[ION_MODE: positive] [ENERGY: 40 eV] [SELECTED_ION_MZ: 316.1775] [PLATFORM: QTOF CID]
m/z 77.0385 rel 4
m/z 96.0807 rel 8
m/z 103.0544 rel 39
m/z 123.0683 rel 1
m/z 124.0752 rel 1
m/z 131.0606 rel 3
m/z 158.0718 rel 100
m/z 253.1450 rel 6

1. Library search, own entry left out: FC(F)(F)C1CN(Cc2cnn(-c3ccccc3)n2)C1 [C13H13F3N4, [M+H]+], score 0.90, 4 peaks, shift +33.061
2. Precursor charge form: [M+H]+
3. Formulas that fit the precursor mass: C16H21N5O2 (+2.2 ppm), C8H26ClN9S (-5.8 ppm), C9H26FN7S2 (+8.6 ppm); 24 CHNOPSFCl formulas within 10 ppm
4. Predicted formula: C16H21N5O2
5. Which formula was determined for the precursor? C16H22N5O2+
6. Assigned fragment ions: 253.1450 C15H17N4+, 158.0718 C9H8N3+, 96.0807 C6H10N+, 77.0385 C6H5+
7. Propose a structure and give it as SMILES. C(N)(=O)CC1(O)CCCN(Cc2cnn(-c3ccccc3)n2)C1
